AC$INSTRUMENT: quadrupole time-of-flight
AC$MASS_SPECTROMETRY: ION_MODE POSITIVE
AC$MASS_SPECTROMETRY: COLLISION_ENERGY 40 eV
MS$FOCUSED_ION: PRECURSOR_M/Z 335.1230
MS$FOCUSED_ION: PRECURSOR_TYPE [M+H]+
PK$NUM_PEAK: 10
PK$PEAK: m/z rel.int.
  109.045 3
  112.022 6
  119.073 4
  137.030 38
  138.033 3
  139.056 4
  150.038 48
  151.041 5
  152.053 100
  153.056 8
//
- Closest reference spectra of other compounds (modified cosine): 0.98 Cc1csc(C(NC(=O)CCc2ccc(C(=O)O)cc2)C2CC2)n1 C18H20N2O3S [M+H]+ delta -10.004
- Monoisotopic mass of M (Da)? 334.1151
- Which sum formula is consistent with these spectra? C17H19FN2O2S
- Identify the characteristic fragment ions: 109.045 = fluorobenzyl
- Translate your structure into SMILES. COc1ccc(F)cc1CC(=O)NC(c1nc(C)cs1)C1CC1
